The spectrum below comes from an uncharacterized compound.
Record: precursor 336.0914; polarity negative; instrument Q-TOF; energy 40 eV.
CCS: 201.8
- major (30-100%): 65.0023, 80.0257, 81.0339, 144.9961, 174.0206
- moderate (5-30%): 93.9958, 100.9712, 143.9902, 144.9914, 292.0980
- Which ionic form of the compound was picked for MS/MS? [M-H]-
- Which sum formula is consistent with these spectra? C16H19NO5S
- Write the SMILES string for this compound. N(C)(C(C)c1ccccc1C)S(=O)(=O)c1cc(C(=O)O)oc1C
